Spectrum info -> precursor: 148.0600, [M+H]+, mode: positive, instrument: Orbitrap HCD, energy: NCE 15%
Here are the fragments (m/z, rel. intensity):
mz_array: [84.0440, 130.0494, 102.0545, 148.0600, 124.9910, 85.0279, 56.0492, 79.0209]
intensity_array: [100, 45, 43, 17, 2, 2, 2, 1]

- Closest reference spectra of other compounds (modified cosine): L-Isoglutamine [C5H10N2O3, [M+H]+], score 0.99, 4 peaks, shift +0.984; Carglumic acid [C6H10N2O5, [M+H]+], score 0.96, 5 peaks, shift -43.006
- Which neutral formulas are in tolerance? C5H9NO4 (-3.0 ppm)
- What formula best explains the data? C5H9NO4
- Which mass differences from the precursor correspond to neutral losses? H2O (water) to 130.0494, CH2O2 (formic acid (or H2O + CO)) to 102.0545
- Predicted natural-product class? Amino acids and Peptides / Small peptides / Aminoacids
- Structure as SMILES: NC(CCC(=O)O)C(=O)O
- Putative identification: D-glutamic acid
- Which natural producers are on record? Caenorhabditis elegans, Pisum sativum, Escherichia coli and 22 more
